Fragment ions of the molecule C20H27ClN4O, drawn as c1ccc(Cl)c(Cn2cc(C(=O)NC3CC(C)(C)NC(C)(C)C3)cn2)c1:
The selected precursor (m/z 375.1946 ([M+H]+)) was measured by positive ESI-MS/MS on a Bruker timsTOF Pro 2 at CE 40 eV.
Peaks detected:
[81.071]=45 | [123.118]=134 | [125.016]=266 | [219.033]=1000 |
[236.059]=95 | [302.106]=24
Ion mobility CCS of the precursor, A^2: 196.8
